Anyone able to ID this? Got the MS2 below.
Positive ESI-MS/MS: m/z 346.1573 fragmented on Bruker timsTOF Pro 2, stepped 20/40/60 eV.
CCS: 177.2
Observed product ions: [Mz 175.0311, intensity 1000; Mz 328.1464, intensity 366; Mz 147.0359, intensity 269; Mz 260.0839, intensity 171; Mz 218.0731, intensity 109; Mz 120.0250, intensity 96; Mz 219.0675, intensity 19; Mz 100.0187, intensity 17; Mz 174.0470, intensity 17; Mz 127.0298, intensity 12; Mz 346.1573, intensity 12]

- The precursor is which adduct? [M+H]+
- Assign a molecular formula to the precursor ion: C18H21FN3O3+
- Identify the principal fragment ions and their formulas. 328.1464 C18H19FN3O2+, 260.0839 C13H11FN3O2+, 218.0731 C11H9FN3O+, 175.0311 C9H4FN2O+, 147.0359 C8H4FN2+
- Top-ranked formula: C18H20FN3O3
- Putative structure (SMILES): O=C(c1cc2nccnc2cc1F)N1CCOCC1C1CCCC1O
